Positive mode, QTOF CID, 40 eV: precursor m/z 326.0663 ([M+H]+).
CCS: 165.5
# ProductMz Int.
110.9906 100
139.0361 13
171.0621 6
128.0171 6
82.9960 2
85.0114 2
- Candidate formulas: C15H13F2NO3S (+1.9 ppm), C14H12FNO7 (-2.3 ppm), C7H17F2N3O5S2 (+3.9 ppm), C13H10F3N5S (-5.8 ppm), C13H13ClFN5S (+8.0 ppm); 82 CHNOPSFCl formulas within 10 ppm
- Formula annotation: C15H13F2NO3S
- Calculated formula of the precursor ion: C15H14F2NO3S+
- What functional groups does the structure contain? ester, amide, methoxy, benzene ring, thiophene, aryl fluoride
- Elucidated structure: COC(=O)C(C)(NC(=O)c1cccs1)c1cc(F)ccc1F
